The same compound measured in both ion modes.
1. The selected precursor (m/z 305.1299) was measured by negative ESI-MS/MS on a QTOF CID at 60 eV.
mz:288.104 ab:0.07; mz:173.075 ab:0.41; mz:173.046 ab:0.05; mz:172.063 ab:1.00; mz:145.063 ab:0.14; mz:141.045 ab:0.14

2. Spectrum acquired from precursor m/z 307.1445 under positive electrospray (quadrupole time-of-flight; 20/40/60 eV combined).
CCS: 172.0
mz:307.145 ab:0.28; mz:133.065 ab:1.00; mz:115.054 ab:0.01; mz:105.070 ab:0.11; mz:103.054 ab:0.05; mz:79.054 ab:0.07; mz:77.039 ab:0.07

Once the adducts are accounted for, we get 306.1372 from 305.1299 as [M-H]-; 306.1372 from 307.1445 as [M+H]+.
1. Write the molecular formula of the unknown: C19H18N2O2
2. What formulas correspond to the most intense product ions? from the [M-H]- precursor, 288.104 C19H14NO2-, 172.063 C10H8N2O-, 141.045 C9H5N2-
3. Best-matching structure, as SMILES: Cc1ccc2nc(CCc3ccc4c(c3)CCO4)[nH]c(=O)c2c1
4. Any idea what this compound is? 2-[2-(2,3-dihydro-1-benzofuran-5-yl)ethyl]-6-methyl-3,4-dihydroquinazolin-4-one
